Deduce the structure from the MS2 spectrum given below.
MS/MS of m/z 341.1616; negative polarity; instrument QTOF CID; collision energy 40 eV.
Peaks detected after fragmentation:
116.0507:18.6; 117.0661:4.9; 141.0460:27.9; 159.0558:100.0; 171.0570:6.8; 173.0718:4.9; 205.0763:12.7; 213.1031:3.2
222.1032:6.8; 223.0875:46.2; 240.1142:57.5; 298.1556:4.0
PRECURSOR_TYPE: [M-H]-
MolecularFormula: C18H22N4O3
Please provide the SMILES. COCCN1C(=O)NC2CN(C(=O)c3cccc4cc[nH]c34)CCC21
Name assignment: (3aR,7aS)-5-(1H-indole-7-carbonyl)-1-(2-methoxyethyl)-octahydro-1H-imidazo[4,5-c]pyridin-2-one
